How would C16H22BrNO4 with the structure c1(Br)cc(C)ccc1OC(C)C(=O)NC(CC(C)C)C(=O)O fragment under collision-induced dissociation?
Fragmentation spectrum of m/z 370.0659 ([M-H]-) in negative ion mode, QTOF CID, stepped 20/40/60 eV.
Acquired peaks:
INTERMEDIATE [5–30 %]: 184.098 [C9H14NO3-], 370.066 [C16H21BrNO4-] | DOMINANT [> 30 %]: 78.919 [Br-], 184.961 [C7H6BrO-]
CCS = 184.0
